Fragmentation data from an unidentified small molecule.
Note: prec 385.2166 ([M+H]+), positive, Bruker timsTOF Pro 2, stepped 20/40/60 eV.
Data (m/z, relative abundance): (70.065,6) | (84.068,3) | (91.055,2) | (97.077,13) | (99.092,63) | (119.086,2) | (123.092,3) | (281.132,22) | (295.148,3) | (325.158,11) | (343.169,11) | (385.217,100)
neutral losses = C3H6 (propene) to 343.169
diagnostic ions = 91.055 = benzyl/tropylium
formula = C19H32N2O4S
smiles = C1CN(S(=O)(=O)c2ccc(CCC)cc2)CCN1CC(O)COC(C)C
